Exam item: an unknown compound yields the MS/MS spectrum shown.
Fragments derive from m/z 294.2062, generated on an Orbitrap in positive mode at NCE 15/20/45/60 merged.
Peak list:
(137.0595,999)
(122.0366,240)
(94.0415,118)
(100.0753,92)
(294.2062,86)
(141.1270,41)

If [M+H]+ is correct, the neutral compound is 294.2062 - 1.0073 = 293.1989 Da.
5 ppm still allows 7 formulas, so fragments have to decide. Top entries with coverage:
C17H27NO3 -0.6 ppm, 100%
C12H28ClN5O +2.3 ppm, 100%
C10H27N7OS -2.9 ppm, 25%
C11H28N5O2P +2.9 ppm, 33%
C14H28FNO4 -4.5 ppm, 25%
Parsimony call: C17H27NO3 (-0.6 ppm, RDBE 5) beats C12H28ClN5O, which covers the fragments equally but needs more heteroatom kinds.
Main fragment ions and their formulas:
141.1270 C9H17O+, loss of C8H11NO2
137.0595 C8H9O2+, loss of C9H19NO
122.0366 C7H6O2+, loss of C10H22NO
100.0753 C5H10NO+, loss of C12H18O2
94.0415 C6H6O+, loss of C11H22NO2
Chemical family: Methoxyphenols
Which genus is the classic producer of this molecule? Capsicum
Solution: Nonivamide (C17H27NO3), SMILES CCCCCCCCC(=O)NCc1ccc(O)c(OC)c1.
